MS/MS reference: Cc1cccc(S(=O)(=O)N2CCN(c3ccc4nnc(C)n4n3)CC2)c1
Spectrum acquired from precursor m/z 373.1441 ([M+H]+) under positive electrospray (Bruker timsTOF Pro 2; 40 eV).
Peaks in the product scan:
strong (>30%): 135.068 163.085 176.093 [C8H10N5+] 189.094 190.108 [C9H12N5+] 217.120 [C10H13N6+] 373.144 [C17H21N6O2S+]
medium (5-30%): 136.078 162.080
